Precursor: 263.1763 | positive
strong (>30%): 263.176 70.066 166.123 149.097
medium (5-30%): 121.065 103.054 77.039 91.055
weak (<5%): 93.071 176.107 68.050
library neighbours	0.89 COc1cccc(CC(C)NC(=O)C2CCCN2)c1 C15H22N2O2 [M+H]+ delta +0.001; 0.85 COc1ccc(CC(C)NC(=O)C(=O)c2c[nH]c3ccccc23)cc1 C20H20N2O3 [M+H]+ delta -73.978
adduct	[M+H]+
formula	C15H22N2O2
fragments	166.123 C10H16NO+; 149.097 C10H13O+; 121.065 C8H9O+; 103.054 C8H7+; 93.071 C7H9+; 91.055 C7H7+; 77.039 C6H5+; 70.066 C4H8N+
diagnostic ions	91.055 = benzyl/tropylium; 77.039 = phenyl; 70.066 = pyrrolinium (proline/pyrrolidine immonium)
smiles	CCOc1cccc(CCNC(=O)C2CCCN2)c1
instrument	Bruker timsTOF Pro 2
collision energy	20/40/60 eV combined
